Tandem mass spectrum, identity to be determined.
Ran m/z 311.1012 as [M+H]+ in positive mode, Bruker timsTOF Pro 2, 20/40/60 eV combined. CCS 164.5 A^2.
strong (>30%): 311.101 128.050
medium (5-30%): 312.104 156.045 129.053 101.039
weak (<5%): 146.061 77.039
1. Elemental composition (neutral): C15H13F3N2O2
2. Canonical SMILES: O=C(c1ccc2ccccc2n1)N1CCC(O)(C(F)(F)F)C1
